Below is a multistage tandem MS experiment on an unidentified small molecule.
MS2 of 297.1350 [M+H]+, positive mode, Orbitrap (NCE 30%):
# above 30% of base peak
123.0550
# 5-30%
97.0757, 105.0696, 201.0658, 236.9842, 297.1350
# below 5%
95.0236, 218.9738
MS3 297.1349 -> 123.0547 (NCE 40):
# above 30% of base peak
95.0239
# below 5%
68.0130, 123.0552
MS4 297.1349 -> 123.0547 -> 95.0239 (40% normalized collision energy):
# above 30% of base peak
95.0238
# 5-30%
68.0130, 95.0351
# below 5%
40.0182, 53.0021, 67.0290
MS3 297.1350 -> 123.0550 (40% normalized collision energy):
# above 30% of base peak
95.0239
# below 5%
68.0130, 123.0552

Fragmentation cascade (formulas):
C16H17N4O2+ -(C10H10N2O)-> C6H7N2O+ -(C2H4)-> C4H3N2O+
FORMULA	C16H16N4O2
SMILES	CCn1cc(C(=O)Nc2cc(-c3ncco3)ccc2C)cn1
